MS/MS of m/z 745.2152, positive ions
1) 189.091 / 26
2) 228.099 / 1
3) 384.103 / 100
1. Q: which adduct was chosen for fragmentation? [2M+Na]+
2. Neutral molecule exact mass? 361.1126
3. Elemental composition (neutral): C19H17F2NO4
4. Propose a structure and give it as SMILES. c1cc(C(NC(=O)c2c(O)cc(F)cc2F)C2CC2)cc2c1OCCO2
5. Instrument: Bruker timsTOF Pro 2
6. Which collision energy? 40 eV
7. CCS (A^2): 249.0
